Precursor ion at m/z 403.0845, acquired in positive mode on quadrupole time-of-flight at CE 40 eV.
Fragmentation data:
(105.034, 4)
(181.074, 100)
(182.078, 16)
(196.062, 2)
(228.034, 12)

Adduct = [M+Na]+
Formula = C19H16N4O3S
Groups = sulfone; benzene ring; imidazole
Smiles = n1c(CS(=O)(=O)c2nccn2-c2ccccc2C)noc1-c1ccccc1
